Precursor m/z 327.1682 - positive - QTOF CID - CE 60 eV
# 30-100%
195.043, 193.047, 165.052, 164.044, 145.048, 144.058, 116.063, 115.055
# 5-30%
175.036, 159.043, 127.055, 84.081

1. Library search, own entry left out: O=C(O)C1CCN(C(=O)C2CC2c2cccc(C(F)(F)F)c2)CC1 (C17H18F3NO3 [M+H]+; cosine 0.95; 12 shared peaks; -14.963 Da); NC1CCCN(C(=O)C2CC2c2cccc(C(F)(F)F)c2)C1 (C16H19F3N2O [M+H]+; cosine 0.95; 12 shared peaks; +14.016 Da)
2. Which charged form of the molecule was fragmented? [M+H]+
3. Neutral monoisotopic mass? 326.1606
4. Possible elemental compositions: C17H21F3N2O (+1.0 ppm), C14H22F4N2O2 (-2.5 ppm), C14H28ClFN2OS (+4.4 ppm), C12H22N8OS (-8.6 ppm); 39 CHNOPSFCl formulas within 10 ppm
5. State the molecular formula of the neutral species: C17H21F3N2O
6. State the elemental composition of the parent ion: C17H22F3N2O+
7. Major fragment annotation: 195.043 C11H6F3+; 193.047 C11H7F2O+; 144.058 C10H8O+
8. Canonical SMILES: C1C(CNC)CCN1C(=O)C1CC1c1cccc(C(F)(F)F)c1
